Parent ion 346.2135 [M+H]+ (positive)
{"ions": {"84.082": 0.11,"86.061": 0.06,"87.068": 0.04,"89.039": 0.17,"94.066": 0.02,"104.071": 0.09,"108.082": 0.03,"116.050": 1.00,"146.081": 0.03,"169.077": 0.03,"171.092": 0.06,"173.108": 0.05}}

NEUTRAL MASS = 345.2052
CANDIDATE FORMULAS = C19H27N3O3 (+2.8 ppm), C19H27F4N (-5.0 ppm), C13H28N7O2P (+5.8 ppm), C16H31N3O3S (-6.9 ppm), C14H25F2N7O (-7.7 ppm); 27 CHNOPSFCl formulas within 10 ppm
FORMULA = C19H27N3O3
SMILES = CN(C)C(=O)COCC1CN(Cc2ccccc2C#N)CC(C)(C)O1
NAME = 2-({4-[(2-cyanophenyl)methyl]-6,6-dimethylmorpholin-2-yl}methoxy)-N,N-dimethylacetamide
INSTRUMENT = Bruker timsTOF Pro 2
COLLISION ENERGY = 60 eV
CCS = 180.8
